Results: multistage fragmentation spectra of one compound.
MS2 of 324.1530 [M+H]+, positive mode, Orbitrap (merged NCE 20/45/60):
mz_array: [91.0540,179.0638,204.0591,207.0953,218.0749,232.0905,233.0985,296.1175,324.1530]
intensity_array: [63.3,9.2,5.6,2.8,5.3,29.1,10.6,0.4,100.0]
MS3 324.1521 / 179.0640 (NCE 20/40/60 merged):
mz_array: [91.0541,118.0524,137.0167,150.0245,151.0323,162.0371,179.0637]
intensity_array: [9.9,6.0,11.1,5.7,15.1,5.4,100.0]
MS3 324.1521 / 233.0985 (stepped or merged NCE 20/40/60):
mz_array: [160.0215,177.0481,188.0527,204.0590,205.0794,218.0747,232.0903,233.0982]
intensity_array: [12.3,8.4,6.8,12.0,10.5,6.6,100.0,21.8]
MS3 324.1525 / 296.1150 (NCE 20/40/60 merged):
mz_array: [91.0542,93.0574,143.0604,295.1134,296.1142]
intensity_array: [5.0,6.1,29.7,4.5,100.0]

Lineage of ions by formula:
C19H22N3S+, minus C7H7 gives C12H15N3S+
Give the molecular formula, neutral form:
C19H21N3S
Predicted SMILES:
CCN(Cc1ccccc1)c1ncnc2sc3c(c12)CCCC3
